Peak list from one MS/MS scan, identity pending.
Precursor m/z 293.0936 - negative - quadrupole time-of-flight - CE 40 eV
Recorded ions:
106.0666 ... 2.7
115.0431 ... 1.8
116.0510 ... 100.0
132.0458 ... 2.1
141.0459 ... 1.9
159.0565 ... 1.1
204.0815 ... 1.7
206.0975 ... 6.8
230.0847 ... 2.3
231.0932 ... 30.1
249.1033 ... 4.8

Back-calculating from [M-H]-, 293.0936 + 1.0073 yields a neutral mass of 294.1009 Da.
Formula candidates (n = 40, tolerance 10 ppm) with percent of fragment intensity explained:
C8H16FN6O3P +1.1 ppm, 100%
C17H14N2O3 +1.5 ppm, 100%
C8H19N6O2PS -6.5 ppm, 97%
Candidate C17H14N2O3 preferred (+1.5 ppm, RDBE 12); candidates such as C8H16FN6O3P achieve the same coverage only with more heteroatom kinds.
Identify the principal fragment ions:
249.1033 C16H13N2O-, loss of carbon dioxide (CO2)
231.0932 C16H11N2-, loss of CH2O3
116.0510 C8H6N-, loss of C9H7NO3
Hence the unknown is Cc1ccc(C(=O)O)cc1NC(=O)c1cccc2cc[nH]c12, corresponding to C17H14N2O3.
